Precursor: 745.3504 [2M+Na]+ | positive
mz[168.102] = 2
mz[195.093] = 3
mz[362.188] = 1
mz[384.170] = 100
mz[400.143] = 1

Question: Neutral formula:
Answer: C19H24FN3O3
Question: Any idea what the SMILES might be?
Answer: CC(NC(=O)C1CCCC1)C(=O)Nc1ccc(F)c(N2CCCC2=O)c1
Question: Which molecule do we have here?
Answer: 2-(cyclopentylformamido)-N-[4-fluoro-3-(2-oxopyrrolidin-1-yl)phenyl]propanamide
Question: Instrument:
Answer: Bruker timsTOF Pro 2
Question: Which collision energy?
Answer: 40 eV
Question: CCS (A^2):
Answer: 265.5
